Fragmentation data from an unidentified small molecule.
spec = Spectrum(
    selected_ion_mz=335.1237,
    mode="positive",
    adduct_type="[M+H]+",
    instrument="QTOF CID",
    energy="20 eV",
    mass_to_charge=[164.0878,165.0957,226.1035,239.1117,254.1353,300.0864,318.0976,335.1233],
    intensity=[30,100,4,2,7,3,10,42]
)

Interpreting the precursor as [M+H]+ gives M = 335.1237 - 1.0073, i.e. 334.1164 Da.
Candidates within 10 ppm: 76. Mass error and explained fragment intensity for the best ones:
C14H20F2N2O3S +0.5 ppm, 100%
C8H21F2N6O2PS +3.5 ppm, 100%
C17H19FN2O2S +3.9 ppm, 100%
NOTE: C17H19FN2O2S and C14H20F2N2O3S tie on coverage -> reporting C17H19FN2O2S (+3.9 ppm, RDBE 9)
Explained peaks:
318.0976 C17H17FNO2S+, loss of ammonia (H3N)
254.1353 C17H17FN+, loss of H3NO2S
226.1035 C15H13FN+, loss of C2H7NO2S
164.0878 C10H11FN+, loss of C7H9NO2S
Matched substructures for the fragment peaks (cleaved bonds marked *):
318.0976 *S(=O)(=O)c1ccccc1CN1CCCc2cc(F)cc(C)c21
254.1353 *c1ccccc1CN1CCCc2cc(F)cc(C)c21
164.0878 *N1CCCc2cc(F)cc(C)c21
Match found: C17H19FN2O2S / c1cccc(CN2CCCc3cc(F)cc(C)c32)c1S(N)(=O)=O
